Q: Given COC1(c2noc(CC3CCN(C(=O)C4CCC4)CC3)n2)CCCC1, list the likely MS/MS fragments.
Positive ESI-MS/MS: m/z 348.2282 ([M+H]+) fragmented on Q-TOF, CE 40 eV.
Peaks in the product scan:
- dominant, 30-100%: 126.0925 [C7H12NO+] / 234.1612 [C13H20N3O+] / 82.0660 [C5H8N+]
- intermediate, 5-30%: 109.0774 [C6H9N2+] / 83.0500 [C5H7O+] / 99.0814 [C6H11O+]
- minor, 0-5%: 316.2039 [C18H26N3O2+]
Ion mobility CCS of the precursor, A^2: 177.3
